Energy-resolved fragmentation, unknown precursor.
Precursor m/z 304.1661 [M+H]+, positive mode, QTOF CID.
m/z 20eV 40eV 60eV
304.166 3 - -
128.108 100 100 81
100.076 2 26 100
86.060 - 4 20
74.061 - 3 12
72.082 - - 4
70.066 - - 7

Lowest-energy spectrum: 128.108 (C7H14NO+) on top. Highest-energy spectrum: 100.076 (C5H10NO+) on top.
FRAGMENTS	128.108 C7H14NO+; 100.076 C5H10NO+; 86.060 C4H8NO+; 74.061 C3H8NO+
FORMULA	C16H21N3O3
SMILES	CCC1COCCN1Cc1nnc(-c2ccccc2OC)o1
